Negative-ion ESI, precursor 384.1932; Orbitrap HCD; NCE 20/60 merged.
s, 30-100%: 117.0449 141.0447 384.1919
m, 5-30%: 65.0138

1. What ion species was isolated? [M-H]-
2. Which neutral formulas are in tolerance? C12H29FN7O4P (+0.5 ppm), C19H29F2N3OS (+1.4 ppm), C22H23N7 (-2.6 ppm), C22H28FN3S (+4.4 ppm), C14H24FN9O3 (+4.8 ppm); 30 CHNOPSFCl formulas within 5 ppm
3. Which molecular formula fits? C22H23N7
4. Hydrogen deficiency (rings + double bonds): 15
5. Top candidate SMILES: n1(-c2ccccc2)ncc2c(Nc3ccccc3)nc(N3CCN(C)CC3)nc21
